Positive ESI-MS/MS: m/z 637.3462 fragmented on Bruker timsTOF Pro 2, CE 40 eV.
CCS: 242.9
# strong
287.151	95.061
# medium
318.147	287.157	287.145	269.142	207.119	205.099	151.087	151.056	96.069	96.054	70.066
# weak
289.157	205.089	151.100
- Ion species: [2M+H]+
- Best-fit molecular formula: C16H22N4O3
- Do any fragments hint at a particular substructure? 70.066 = pyrrolinium (proline/pyrrolidine immonium)
- double_bond_equivalents: 8
- Structure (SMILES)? COCc1ccc(C2CCCN2C(=O)NCc2cnn(C)c2)o1
- What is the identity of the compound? 2-[5-(methoxymethyl)furan-2-yl]-N-[(1-methyl-1H-pyrazol-4-yl)methyl]pyrrolidine-1-carboxamide
